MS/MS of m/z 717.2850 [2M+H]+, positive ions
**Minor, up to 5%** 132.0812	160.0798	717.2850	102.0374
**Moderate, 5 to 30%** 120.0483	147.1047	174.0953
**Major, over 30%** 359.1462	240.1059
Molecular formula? C16H26N2O3S2
Fragment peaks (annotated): 240.1059 C12H18NO2S+; 174.0953 C8H16NOS+; 147.1047 C10H13N+; 120.0483 C4H10NOS+
Inferred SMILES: CCS(=O)(=O)c1ccc(NCC(C)(C)N2CCS(=O)CC2)cc1
MS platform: Bruker timsTOF Pro 2
Which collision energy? 20/40/60 eV combined
Collision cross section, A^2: 249.2
